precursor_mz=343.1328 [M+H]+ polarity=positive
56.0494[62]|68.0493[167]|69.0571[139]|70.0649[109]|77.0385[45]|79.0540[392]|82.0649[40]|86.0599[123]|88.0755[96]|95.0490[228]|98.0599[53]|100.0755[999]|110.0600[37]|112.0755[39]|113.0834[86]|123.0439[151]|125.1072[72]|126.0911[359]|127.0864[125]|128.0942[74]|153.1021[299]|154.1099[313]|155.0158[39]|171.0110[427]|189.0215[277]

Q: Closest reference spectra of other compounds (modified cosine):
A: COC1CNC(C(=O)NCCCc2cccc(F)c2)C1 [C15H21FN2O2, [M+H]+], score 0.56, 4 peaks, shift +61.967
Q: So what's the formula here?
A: C15H22N2O5S
Q: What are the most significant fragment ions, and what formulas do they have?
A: 171.0110 C7H7O3S+; 154.1099 C8H14N2O+; 153.1021 C8H13N2O+; 126.0911 C7H12NO+; 100.0755 C5H10NO+; 95.0490 C6H7O+; 79.0540 C6H7+; 68.0493 C4H6N+
Q: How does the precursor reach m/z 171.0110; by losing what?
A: C8H16N2O2
Q: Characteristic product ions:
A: 100.0755 = methylene-morpholinium
Q: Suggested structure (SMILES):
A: COc1ccccc1S(=O)(=O)N1CC(O)C(N2CCOCC2)C1
Q: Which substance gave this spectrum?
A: rac-(3R,4R)-1-(2-methoxybenzenesulfonyl)-4-(morpholin-4-yl)pyrrolidin-3-ol
Q: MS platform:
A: Orbitrap ID-X
Q: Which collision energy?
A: NCE 45
